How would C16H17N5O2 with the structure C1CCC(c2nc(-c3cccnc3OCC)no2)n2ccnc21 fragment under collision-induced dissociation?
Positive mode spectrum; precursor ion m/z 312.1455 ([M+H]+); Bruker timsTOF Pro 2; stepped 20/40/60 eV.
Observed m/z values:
strong (>30%): 121.0767 [C7H9N2+] 312.1464 [C16H18N5O2+]
medium (5-30%): 106.0532 [C6H6N2+] 119.0610 [C7H7N2+] 136.0512 [C6H6N3O+] 149.0714 284.1149 [C14H14N5O2+]
weak (<5%): 81.0455 [C4H5N2+] 118.0405 [C6H4N3+] 164.0827 [C8H10N3O+]
